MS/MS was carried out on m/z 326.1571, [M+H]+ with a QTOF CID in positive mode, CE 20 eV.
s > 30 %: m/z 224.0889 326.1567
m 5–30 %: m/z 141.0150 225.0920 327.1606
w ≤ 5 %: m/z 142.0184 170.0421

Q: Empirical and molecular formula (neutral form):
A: C17H21F2NO3
Q: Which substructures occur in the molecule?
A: amide; benzene ring; piperidine; aryl fluoride
Q: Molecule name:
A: 1-(2,4-difluorobenzoyl)-4-[(oxolan-3-yl)methoxy]piperidine
Q: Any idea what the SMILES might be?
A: O=C(c1ccc(F)cc1F)N1CCC(OCC2CCOC2)CC1
